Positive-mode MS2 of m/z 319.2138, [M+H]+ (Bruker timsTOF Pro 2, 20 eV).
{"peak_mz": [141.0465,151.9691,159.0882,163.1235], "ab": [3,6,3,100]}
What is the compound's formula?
C17H26N4O2
Label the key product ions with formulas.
163.1235 C10H15N2+
Which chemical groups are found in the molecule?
amide, aniline nitrogen, urea, benzene ring, pyrrolidine
Elucidated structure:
CC(C)C(=O)NCCNC(=O)N1CCC(Nc2ccccc2)C1
